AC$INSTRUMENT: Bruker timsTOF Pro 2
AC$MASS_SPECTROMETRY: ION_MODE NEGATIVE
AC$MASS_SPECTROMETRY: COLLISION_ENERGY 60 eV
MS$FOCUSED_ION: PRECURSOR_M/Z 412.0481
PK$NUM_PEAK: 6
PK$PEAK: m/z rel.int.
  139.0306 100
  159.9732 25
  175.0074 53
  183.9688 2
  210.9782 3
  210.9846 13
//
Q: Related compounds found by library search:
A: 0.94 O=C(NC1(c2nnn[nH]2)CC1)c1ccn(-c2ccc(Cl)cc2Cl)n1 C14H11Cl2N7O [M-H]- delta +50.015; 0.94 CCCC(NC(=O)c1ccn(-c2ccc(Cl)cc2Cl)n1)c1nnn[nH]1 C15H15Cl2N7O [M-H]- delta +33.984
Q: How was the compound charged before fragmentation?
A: [M-H]-
Q: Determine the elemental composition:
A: C18H13Cl2N7O
Q: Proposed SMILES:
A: O=C(NC(c1ccccc1)c1nn[nH]n1)c1ccn(-c2ccc(Cl)cc2Cl)n1
